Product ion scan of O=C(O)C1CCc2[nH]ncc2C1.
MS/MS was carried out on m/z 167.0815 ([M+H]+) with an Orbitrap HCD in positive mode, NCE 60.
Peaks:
#M/Z,Intensity
121.0757,100
94.0648,97
81.0443,73
95.0488,35
80.0491,33
67.0539,31
53.0383,21
81.0569,20
99.0549,18
54.0336,14
